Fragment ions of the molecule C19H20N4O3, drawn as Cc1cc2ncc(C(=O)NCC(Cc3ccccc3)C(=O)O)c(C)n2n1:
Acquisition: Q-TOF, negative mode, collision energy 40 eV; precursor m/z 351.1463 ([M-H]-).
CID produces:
Peak m/z	Rel. Int.	annotation
146.0722	100	C8H8N3-
189.0777	19	C9H9N4O-
178.0869	6	C10H12NO2-
149.0599	5	C9H9O2-
117.0700	3	C9H9-
CCS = 192.8
